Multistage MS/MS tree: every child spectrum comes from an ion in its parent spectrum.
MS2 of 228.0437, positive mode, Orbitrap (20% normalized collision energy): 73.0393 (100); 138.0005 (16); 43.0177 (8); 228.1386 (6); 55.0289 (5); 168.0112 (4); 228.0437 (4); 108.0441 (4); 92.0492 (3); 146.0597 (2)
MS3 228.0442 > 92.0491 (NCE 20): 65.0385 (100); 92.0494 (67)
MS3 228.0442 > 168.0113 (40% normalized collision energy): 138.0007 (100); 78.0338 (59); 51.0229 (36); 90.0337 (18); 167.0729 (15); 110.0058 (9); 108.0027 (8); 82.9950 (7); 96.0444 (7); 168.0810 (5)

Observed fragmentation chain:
C8H10N3O3S+ -(CH4N2O)-> C7H6NO2S+
Adduct	[M+H]+
Formula	C8H9N3O3S
Class	Benzenoids > Benzene and substituted derivatives > Nitrobenzenes
Smiles	S(CC(=O)NN)c1ccccc1[N+](=O)[O-]
